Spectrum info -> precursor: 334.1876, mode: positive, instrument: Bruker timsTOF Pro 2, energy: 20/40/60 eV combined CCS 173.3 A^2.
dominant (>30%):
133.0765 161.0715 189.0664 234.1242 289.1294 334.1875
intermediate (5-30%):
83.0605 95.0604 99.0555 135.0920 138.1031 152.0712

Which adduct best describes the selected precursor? [M+H]+
Neutral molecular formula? C16H23N5O3
Ring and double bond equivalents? 8
Identify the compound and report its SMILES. C1(c2nccn2C)C(C(=O)N2CCNC(=O)C2)CCC(=O)N1CC
